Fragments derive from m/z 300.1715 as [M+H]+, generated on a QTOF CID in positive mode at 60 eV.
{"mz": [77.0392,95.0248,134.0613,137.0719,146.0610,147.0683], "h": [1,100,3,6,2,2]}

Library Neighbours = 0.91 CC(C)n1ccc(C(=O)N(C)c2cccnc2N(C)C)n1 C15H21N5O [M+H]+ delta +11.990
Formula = C17H21N3O2
Smiles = CCCn1cc(C(=O)N2CC(C)Oc3cc(C)ccc32)cn1
